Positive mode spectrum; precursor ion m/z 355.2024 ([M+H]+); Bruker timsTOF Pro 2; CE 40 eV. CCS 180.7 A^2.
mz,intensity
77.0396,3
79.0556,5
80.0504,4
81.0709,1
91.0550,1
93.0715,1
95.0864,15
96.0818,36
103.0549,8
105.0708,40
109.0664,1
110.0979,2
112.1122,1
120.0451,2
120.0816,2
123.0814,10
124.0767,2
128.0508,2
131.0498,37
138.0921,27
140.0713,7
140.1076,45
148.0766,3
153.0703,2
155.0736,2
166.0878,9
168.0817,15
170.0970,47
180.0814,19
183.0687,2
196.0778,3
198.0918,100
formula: C21H26N2O3
smiles: O=C(c1cccn1CCc1ccccc1)N1CCCC(CCC(=O)O)C1
name: 3-{1-[1-(2-phenylethyl)-1H-pyrrole-2-carbonyl]piperidin-3-yl}propanoic acid
